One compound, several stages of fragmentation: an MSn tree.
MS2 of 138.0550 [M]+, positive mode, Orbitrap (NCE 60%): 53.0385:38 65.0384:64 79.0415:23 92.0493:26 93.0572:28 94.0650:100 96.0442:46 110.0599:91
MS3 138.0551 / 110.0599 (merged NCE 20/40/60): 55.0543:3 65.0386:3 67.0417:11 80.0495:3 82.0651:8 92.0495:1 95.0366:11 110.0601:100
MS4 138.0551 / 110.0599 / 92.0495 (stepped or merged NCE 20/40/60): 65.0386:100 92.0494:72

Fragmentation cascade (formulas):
C7H8NO2+, minus CO gives C6H8NO+, minus H2O gives C6H6N+
Q: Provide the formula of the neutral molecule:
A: C7H8NO2+
Q: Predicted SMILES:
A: C[n+]1cccc(C(=O)O)c1
Q: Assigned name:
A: Trigonelline
